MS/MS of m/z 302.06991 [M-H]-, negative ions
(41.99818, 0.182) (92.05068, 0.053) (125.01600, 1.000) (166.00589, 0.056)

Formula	C15H14ClN3O2
Smiles	c1cccc(NC(=O)NNC(=O)Cc2ccccc2Cl)c1
Instrument	Orbitrap ID-X
Collision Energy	NCE 60%
